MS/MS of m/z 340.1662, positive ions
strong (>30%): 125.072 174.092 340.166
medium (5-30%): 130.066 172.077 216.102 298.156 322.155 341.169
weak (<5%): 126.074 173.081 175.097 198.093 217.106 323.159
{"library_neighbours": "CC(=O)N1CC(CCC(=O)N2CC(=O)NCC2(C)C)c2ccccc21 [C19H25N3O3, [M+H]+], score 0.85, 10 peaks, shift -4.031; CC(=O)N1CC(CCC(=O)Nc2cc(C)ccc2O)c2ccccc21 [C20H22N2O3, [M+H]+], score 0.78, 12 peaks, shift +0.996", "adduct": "[M+H]+", "neutral_mass": "339.1583", "candidate_formulas": "C10H23FN7O3P (+1.5 ppm), C19H21N3O3 (+1.9 ppm), C14H21F4N3O2 (+5.7 ppm), C14H30ClN3S2 (+5.8 ppm); 44 CHNOPSFCl formulas within 10 ppm", "formula": "C19H21N3O3", "fragments": "216.102 C13H14NO2+; 174.092 C11H12NO+; 172.077 C11H10NO+; 130.066 C9H8N+; 125.072 C6H9N2O+", "groups": "amide; benzene ring; pyridine", "smiles": "CC(=O)N1CC(CCC(=O)Nc2cccn(C)c2=O)c2ccccc21", "instrument": "Bruker timsTOF Pro 2", "collision_energy": "20 eV", "ccs": "169.2"}
